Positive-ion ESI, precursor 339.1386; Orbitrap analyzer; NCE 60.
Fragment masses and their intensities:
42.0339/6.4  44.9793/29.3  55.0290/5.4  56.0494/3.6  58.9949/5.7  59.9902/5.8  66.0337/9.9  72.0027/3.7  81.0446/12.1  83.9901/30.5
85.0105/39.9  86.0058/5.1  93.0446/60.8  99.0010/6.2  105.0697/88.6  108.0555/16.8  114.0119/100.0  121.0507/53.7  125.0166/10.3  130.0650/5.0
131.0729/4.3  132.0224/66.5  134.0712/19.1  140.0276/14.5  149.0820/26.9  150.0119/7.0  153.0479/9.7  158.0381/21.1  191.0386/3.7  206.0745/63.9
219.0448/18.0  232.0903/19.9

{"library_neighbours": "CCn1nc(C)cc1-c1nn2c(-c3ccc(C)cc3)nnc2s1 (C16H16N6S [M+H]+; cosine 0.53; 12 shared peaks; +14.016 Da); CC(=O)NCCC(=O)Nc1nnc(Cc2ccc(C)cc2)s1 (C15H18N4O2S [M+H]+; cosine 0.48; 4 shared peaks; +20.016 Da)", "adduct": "[M+H]+", "neutral_mass": "338.1314", "formula": "C17H18N6S", "rdbe": "12", "smiles": "CCn1nc(C)cc1-c1nn2c(Cc3ccccc3C)nnc2s1"}
